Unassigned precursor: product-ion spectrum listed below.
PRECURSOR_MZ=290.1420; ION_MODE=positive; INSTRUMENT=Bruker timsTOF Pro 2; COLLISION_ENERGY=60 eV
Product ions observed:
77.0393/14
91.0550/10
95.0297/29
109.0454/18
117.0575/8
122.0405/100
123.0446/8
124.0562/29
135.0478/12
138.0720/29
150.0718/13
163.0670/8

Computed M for [M+H]+: 290.1420 - 1.0073 = 289.1347
formula_candidates=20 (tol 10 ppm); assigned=C14H16FN5O; error=+2.9 ppm; rdbe=9
Breaking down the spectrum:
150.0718 C9H9FN+, loss of C5H8N4O
138.0720 C8H9FN+, loss of C6H8N4O
135.0478 C8H6FN+, loss of C6H11N4O
124.0562 C7H7FN+, loss of C7H10N4O
122.0405 C7H5FN+, loss of C7H12N4O
109.0454 C7H6F+, loss of C7H11N5O; fluorobenzyl
95.0297 C6H4F+, loss of C8H13N5O
Substructure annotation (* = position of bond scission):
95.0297 *c1ccccc1F
So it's C1CN(C(=O)Cn2cncn2)CCN1c1ccccc1F, which fits C14H16FN5O.
